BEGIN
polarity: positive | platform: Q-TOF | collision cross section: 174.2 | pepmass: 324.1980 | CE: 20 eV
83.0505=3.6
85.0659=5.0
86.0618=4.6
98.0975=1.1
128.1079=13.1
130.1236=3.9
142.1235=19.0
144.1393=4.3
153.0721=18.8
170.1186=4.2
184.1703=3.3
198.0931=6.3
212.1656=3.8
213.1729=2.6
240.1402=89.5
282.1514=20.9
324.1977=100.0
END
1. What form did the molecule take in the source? [M+H]+
2. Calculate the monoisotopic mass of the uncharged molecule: 323.1897
3. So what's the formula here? C18H26FNO3
4. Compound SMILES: CCC(Oc1ccccc1F)C(=O)N(C(C)C)C1CCOCC1
